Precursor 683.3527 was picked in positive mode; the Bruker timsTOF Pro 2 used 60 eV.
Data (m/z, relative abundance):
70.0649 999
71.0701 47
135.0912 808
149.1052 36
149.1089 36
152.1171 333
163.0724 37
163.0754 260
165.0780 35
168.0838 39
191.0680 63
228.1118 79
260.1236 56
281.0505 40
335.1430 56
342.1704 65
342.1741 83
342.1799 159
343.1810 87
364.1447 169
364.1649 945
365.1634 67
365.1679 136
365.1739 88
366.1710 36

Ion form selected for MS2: [2M+H]+
Elemental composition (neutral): C19H23N3O3
Give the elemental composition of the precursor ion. C38H47N6O6+
Product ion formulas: 342.1799 C19H24N3O3+; 163.0754 C10H11O2+; 152.1171 C8H14N3+; 135.0912 C8H11N2+; 70.0649 C4H8N+
Substructure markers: 70.0649 = pyrrolinium (proline/pyrrolidine immonium)
Structural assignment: COc1cccc2c1OCC(C(=O)N1CCCC1c1cnn(C)c1)C2
Chemical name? 4-[1-(8-methoxy-3,4-dihydro-2H-1-benzopyran-3-carbonyl)pyrrolidin-2-yl]-1-methyl-1H-pyrazole
